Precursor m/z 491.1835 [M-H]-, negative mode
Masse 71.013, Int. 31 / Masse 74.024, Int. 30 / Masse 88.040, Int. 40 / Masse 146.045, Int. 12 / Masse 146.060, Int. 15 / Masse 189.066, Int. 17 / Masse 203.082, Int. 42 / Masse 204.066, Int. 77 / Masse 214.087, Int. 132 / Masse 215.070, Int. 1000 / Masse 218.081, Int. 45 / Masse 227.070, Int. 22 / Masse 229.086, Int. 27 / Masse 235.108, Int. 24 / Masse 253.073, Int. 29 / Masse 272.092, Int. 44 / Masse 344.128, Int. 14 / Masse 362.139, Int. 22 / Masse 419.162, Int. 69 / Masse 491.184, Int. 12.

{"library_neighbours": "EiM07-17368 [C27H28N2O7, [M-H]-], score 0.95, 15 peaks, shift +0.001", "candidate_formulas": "C16H33FN4O10S (+1.3 ppm), C27H34ClFO3S (+1.3 ppm), C27H28N2O7 (+2.3 ppm), C19H30ClF5N4O3 (-3.8 ppm); 158 CHNOPSFCl formulas within 5 ppm", "formula": "C27H28N2O7", "groups": "carboxylic acid; amide; benzene ring", "smiles": "Cc1c(OCC(=O)NC(Cc2ccccc2)C(=O)NCCC(=O)O)ccc2c3c(c(=O)oc12)CCC3", "name": "EiM07-17364", "instrument": "Orbitrap ID-X", "collision_energy": "NCE 30%"}
